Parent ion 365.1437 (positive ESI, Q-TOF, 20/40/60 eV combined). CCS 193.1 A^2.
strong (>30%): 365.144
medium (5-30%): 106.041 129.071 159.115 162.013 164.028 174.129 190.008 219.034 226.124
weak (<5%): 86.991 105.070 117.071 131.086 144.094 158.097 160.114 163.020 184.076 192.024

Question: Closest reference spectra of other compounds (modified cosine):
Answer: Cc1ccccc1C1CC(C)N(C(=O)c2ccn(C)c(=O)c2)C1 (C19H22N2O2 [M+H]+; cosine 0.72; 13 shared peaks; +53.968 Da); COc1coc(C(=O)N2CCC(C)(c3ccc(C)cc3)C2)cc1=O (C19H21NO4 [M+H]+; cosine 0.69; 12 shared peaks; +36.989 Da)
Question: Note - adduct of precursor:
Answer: [M+H]+
Question: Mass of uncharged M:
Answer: 364.1358
Question: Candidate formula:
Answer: C20H20N4OS
Question: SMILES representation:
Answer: CC(C)c1cccc2c1CCN(C(=O)c1cnc(-c3ncccn3)s1)C2
